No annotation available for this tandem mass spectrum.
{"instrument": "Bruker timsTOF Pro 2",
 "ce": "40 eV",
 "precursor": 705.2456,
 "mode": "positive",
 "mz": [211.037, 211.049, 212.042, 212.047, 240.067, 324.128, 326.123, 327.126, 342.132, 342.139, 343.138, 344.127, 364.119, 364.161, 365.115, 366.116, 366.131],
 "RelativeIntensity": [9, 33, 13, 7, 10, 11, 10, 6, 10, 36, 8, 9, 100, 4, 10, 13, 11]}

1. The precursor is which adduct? [2M+Na]+
2. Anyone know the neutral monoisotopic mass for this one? 341.1297
3. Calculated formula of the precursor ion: C32H46N2NaO10S2+
4. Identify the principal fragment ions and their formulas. 364.119 C16H23NNaO5S+
5. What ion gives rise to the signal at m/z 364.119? C16H23NNaO5S+
6. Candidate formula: C16H23NO5S
7. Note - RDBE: 6
8. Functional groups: carboxylic acid; sulfonamide; benzene ring
9. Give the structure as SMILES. CC(C)C(CNS(=O)(=O)c1ccc2c(c1)CC(C)(C)O2)C(=O)O
